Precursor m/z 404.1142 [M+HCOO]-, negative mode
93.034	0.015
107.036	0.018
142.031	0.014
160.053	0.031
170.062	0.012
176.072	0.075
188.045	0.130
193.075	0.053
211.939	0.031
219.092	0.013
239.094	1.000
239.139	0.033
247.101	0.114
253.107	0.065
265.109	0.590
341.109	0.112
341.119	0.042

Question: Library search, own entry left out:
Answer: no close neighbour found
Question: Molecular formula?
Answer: C17H18ClN5O2
Question: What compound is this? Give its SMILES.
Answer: CNC(=O)C1Cn2c(C)nnc2CN1Cc1c(Cl)oc2ccccc12
Question: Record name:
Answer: 7-[(2-chloro-1-benzofuran-3-yl)methyl]-N,3-dimethyl-5H,6H,7H,8H-[1,2,4]triazolo[4,3-a]pyrazine-6-carboxamide
Question: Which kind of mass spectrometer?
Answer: Bruker timsTOF Pro 2
Question: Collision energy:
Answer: 40 eV
Question: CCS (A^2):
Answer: 194.9
